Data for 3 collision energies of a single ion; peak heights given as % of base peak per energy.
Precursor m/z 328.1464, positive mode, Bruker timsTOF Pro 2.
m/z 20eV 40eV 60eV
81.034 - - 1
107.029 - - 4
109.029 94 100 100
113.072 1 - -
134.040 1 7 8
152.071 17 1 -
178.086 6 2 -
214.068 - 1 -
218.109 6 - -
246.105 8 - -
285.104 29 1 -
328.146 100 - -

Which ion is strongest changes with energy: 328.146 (C18H19FN3O2+) at the low end, 109.029 (C6H5O2+) at the high end.
adduct: [M+H]+
fragments: 285.104 C16H14FN2O2+, 152.071 C8H10NO2+, 109.029 C6H5O2+
formula: C18H18FN3O2
smiles: Cc1ccc(C(=O)N2CCN(Cc3cc(C#N)ccc3F)CC2)o1
